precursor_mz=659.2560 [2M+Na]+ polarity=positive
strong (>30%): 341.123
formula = C15H18N4O4
instrument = Bruker timsTOF Pro 2
collision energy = 20/40/60 eV combined
ccs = 248.4
